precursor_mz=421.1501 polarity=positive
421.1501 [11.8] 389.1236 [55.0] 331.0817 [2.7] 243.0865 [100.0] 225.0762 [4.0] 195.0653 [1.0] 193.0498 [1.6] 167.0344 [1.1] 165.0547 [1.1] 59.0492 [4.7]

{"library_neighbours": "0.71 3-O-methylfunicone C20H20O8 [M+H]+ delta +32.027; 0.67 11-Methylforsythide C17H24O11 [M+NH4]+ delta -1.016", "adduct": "[M+H]+", "candidate_formulas": "C13H26ClFN4O8 (+1.2 ppm), C21H24O9 (+1.9 ppm), C13H25ClF3N6O2P (+2.6 ppm), C15H25FN6O3S2 (+3.5 ppm); 96 CHNOPSFCl formulas within 5 ppm", "formula": "C21H24O9", "fragments": "389.1236 C20H21O8+, 225.0762 C11H13O5+, 59.0492 C3H7O+", "neutral_losses": "CH4O (methanol) to 389.1236", "class": "Organic oxygen compounds > Organooxygen compounds > Carbonyl compounds", "smiles": "COC(=O)c1cc(OC)cc(OC)c1C(=O)c1coc(CC(C)OC)c(OC)c1=O", "instrument": "Orbitrap ID-X", "collision_energy": "20% (normalized)"}
